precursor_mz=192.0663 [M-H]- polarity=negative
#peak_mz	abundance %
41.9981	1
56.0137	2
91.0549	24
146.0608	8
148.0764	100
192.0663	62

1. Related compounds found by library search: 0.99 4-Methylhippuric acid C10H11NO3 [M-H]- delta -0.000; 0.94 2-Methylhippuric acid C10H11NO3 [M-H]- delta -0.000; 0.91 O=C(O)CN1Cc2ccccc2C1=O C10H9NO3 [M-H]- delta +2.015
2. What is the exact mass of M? 193.0739
3. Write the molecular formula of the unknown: C10H11NO3
4. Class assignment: Organic acids and derivatives > Carboxylic acids and derivatives
5. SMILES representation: Cc1cccc(C(=O)NCC(=O)O)c1
6. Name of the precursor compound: 3-Methylhippuric acid
7. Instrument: Orbitrap ID-X
8. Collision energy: merged NCE 20/30/60
